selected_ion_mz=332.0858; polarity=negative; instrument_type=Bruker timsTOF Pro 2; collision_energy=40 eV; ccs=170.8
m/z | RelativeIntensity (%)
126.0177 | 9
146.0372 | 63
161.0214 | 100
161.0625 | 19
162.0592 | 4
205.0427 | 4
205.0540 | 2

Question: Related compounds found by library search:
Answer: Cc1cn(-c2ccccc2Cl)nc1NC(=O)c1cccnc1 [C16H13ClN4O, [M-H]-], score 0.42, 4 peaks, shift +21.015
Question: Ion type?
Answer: [M+HCOO]-
Question: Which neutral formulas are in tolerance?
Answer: C10H17N5OS2 (+0.5 ppm), C12H12F3N3O2 (-2.0 ppm), C8H19FN3O3PS (+2.5 ppm); 36 CHNOPSFCl formulas within 10 ppm
Question: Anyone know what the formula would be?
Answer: C12H12F3N3O2
Question: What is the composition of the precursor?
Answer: C13H13F3N3O4-
Question: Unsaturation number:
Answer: 7
Question: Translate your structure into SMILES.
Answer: OC(COc1cccc(C(F)(F)F)c1)Cn1cnnc1
